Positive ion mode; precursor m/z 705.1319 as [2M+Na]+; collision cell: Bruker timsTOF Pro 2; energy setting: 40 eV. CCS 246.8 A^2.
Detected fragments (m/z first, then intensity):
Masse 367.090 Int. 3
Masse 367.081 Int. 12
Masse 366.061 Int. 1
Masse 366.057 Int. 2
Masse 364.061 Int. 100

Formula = C13H15F4NO3S
